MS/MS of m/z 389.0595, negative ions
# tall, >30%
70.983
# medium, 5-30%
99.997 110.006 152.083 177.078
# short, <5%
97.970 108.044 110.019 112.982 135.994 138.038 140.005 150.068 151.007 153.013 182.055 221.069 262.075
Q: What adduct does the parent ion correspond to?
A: [M-H]-
Q: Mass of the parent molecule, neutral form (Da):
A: 390.0666
Q: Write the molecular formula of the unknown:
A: C16H15ClN6O2S
Q: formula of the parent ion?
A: C16H14ClN6O2S-
Q: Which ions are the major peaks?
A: 177.078 C8H9N4O-, 152.083 C7H10N3O-, 112.982 C3HN2OS-, 99.997 C2H2N3S-
Q: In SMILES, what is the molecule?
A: C1CCC(c2nc(-c3ccc(Cl)cc3)no2)CN1C(=O)Nc1cnns1
Q: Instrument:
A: Bruker timsTOF Pro 2
Q: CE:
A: 60 eV
Q: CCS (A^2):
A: 198.4
